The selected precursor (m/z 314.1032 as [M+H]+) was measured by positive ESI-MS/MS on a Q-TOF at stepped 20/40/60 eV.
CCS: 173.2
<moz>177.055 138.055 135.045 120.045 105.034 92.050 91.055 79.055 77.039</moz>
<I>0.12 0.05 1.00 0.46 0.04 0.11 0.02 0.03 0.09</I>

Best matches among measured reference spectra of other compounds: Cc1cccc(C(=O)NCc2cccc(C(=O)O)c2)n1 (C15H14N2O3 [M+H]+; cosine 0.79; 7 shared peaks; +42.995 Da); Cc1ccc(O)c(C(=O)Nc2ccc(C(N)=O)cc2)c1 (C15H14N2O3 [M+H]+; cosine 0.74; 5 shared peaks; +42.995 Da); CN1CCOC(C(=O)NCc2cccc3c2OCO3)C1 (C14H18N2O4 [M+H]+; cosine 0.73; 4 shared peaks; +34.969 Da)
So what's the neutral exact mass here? 313.0950
Provide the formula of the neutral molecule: C17H15NO5
Product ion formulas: 177.055 C10H9O3+, 135.045 C8H7O2+, 120.045 C7H6NO+, 92.050 C6H6N+, 77.039 C6H5+
Fingerprint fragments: 135.045 = methylenedioxybenzyl or methoxybenzoyl, 105.034 = benzoyl, 91.055 = benzyl/tropylium, 77.039 = phenyl
Translate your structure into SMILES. O=C(CCc1ccc2c(c1)OCO2)Nc1ccccc1C(=O)O
